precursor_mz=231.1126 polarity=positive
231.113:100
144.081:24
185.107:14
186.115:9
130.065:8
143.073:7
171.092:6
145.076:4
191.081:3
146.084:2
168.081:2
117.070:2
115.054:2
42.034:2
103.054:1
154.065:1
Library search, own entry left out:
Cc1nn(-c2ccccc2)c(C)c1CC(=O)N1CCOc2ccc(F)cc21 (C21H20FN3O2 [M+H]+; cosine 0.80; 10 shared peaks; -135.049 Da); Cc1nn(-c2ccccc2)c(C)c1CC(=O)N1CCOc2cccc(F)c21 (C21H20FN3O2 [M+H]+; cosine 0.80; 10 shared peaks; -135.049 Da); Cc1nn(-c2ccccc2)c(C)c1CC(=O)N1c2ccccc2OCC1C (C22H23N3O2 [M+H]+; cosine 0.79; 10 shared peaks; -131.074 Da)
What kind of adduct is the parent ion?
[M+H]+
exact_mass_neutral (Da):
230.1055
Possible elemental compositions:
C13H14N2O2 (-0.9 ppm), C5H16ClFN6O (-2.1 ppm), C6H14N8S (-3.9 ppm); 7 CHNOPSFCl formulas within 5 ppm
What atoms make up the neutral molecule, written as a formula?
C13H14N2O2
Assign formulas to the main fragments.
186.115 C12H14N2+, 185.107 C12H13N2+, 171.092 C11H11N2+
What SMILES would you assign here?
Cc1cc(C)n(-c2ccc(CC(=O)O)cc2)n1
Instrument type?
Orbitrap ID-X
CE:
merged NCE 20/45/60
